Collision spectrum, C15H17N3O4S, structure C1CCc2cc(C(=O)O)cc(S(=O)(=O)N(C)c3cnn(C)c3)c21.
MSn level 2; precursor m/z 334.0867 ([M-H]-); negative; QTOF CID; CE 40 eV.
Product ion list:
64.969 Th / 15 (HO2S-)
110.072 Th / 74 (C5H8N3-)
117.070 Th / 36 (C9H9-)
133.063 Th / 15
160.053 Th / 40
174.035 Th / 30
180.025 Th / 95
181.033 Th / 100 (C9H9O2S-)
